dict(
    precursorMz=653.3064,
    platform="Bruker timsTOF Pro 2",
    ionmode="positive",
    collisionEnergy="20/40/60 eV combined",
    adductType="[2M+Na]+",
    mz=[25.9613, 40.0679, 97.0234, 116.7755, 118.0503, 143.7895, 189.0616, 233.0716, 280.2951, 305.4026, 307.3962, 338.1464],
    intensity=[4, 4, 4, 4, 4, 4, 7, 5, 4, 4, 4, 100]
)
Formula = C17H21N3O3
Precursor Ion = C34H42N6NaO6+
Smiles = COc1cnc(C(C)(C)NC(=O)c2cc(C)cc(C)c2)[nH]c1=O
Name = N-[2-(5-methoxy-6-oxo-1,6-dihydropyrimidin-2-yl)propan-2-yl]-3,5-dimethylbenzamide
